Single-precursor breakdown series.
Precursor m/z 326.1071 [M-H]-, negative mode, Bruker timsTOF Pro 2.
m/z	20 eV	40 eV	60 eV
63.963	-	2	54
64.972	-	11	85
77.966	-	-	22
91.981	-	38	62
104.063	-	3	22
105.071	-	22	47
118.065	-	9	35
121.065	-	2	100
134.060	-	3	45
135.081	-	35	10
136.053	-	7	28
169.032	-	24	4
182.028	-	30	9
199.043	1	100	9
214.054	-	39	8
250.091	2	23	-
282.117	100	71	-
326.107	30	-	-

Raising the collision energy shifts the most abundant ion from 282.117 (C14H20NO3S-) to 121.065 (C8H9O-).
- Which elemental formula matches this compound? C15H21NO5S
- Any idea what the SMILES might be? COc1cc(C)cc(C)c1S(=O)(=O)N1CC(C)C(C(=O)O)C1
